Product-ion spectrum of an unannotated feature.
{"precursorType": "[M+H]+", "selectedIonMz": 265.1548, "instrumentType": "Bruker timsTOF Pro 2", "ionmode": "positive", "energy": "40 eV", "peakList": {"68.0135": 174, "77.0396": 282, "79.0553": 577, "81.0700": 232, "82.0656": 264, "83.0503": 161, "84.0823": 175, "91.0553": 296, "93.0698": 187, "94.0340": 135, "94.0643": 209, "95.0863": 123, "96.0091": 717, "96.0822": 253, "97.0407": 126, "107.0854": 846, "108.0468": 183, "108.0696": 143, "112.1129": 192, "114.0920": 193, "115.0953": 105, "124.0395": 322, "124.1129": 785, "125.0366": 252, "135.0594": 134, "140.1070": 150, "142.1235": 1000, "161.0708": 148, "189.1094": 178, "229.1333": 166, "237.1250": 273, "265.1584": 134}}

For [M+H]+ the neutral molecule weighs 265.1548 - 1.0073 = 264.1475.
My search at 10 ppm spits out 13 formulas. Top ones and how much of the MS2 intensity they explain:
C14H20N2O3 +0.5 ppm, 87%
C8H21N6O2P +4.4 ppm, 76%
C12H17FN6 -8.9 ppm, 72%
C12H19F3N2O +9.8 ppm, 74%
Formula C14H20N2O3 matches the most product ion signal (+0.5 ppm, 6 rings plus double bonds).
Working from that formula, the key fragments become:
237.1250 C12H17N2O3+, loss of ethylene (C2H4)
142.1235 C8H16NO+, loss of C6H5NO2
124.1129 C8H14N+, loss of C6H7NO3
124.0395 C6H6NO2+, loss of C8H15NO
107.0854 C8H11+, loss of C6H10N2O3
96.0091 C4H2NO2+, loss of C10H19NO
91.0553 C7H7+, loss of C7H14N2O3
79.0553 C6H7+, loss of C8H14N2O3
77.0396 C6H5+, loss of C8H16N2O3
Identified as CCc1nocc1C(=O)N1CCCCC12CCOC2 (molecular formula C14H20N2O3).
